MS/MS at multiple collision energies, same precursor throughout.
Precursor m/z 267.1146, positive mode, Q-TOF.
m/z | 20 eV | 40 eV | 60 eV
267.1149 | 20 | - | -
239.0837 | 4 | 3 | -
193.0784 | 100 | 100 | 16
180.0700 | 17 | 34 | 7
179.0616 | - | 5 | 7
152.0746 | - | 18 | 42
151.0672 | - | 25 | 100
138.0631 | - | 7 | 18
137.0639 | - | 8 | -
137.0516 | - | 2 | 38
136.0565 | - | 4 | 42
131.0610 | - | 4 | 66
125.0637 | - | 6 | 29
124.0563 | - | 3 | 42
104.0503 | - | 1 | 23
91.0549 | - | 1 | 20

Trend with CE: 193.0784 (C10H10FN2O+) dominant early, 151.0672 (C8H8FN2+) dominant late.
{"adduct": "[M+H]+", "fragments": "193.0784 C10H10FN2O+; 180.0700 C9H9FN2O+; 152.0746 C8H9FN2+; 151.0672 C8H8FN2+; 137.0516 C7H6FN2+; 136.0565 C8H7FN+; 125.0637 C7H8FN+; 124.0563 C7H7FN+", "formula": "C13H15FN2O3", "smiles": "CCOC(=O)CNc1cc2c(cc1F)NC(=O)CC2"}
